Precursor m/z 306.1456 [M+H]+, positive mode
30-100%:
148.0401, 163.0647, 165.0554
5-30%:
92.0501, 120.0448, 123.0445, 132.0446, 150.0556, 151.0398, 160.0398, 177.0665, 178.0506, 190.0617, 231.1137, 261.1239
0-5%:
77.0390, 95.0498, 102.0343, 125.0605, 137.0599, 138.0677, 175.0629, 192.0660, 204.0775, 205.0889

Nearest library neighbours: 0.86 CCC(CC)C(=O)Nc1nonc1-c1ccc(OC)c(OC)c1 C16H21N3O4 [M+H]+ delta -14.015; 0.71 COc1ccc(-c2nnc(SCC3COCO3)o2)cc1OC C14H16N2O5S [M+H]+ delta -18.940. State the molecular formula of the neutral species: C15H19N3O4. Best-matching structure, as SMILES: C(CCC)C(=O)Nc1nonc1-c1ccc(OC)c(OC)c1. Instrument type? Bruker timsTOF Pro 2. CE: 40 eV. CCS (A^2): 173.8.
